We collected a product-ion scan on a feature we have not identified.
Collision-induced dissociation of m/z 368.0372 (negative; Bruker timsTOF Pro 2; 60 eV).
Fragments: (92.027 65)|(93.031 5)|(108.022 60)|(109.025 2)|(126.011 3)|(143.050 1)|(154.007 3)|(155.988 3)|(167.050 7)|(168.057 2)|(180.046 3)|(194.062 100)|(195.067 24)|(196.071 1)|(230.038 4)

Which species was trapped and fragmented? [M-H]-. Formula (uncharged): C16H16ClNO5S. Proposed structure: COC(=O)COc1ccc(S(=O)(=O)Nc2ccc(Cl)cc2C)cc1. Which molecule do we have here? methyl 2-{4-[(4-chloro-2-methylphenyl)sulfamoyl]phenoxy}acetate.
